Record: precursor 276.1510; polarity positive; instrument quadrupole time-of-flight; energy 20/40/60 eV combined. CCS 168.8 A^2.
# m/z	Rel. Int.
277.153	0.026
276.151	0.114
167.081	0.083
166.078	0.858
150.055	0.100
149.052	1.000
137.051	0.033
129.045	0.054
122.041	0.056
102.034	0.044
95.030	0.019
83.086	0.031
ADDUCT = [M+H]+
FORMULA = C15H18FN3O
NAME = 4-cyclopropyl-N-[(4-fluoro-1H-1,3-benzodiazol-2-yl)methyl]butanamide
SMILES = O=C(CCCC1CC1)NCc1nc2c(F)cccc2[nH]1
